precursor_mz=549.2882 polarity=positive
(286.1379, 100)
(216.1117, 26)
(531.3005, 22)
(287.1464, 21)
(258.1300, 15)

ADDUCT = [2M+Na]+
FORMULA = C11H17N7O
FRAGMENTS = 286.1379 C11H17N7NaO+, 216.1117 C10H15N3NaO+
RDBE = 7
SMILES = CC(C)n1ccc(C(=O)NC(C)(C)c2nnn[nH]2)n1
INSTRUMENT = Bruker timsTOF Pro 2
COLLISION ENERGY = 40 eV
CCS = 224.9
